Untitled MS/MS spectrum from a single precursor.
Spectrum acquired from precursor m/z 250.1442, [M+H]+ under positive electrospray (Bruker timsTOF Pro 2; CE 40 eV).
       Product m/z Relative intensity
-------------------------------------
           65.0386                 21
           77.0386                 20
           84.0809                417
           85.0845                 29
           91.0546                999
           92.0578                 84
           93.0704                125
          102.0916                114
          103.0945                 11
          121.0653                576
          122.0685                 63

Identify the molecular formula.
C14H19NO3
Structural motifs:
amide, alcohol, methoxy, benzene ring, piperidine
Connectivity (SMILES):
C(=O)(Cc1ccccc1OC)N1CCCC(O)C1
